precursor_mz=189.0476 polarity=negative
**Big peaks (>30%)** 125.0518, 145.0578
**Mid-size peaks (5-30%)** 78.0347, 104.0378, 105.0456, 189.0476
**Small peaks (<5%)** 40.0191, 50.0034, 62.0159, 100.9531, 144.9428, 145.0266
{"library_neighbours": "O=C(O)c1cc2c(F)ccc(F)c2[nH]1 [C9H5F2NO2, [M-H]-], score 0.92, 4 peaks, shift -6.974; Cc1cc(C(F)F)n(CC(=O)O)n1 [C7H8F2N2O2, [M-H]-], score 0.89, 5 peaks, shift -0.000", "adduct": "[M-H]-", "formula": "C7H8F2N2O2", "smiles": "n1(CC(=O)O)nc(C(F)F)cc1C", "instrument": "Orbitrap ID-X, MSn scans merged into one pseudo-MS2", "collision_energy": "NCE 15/20/40/60 merged"}
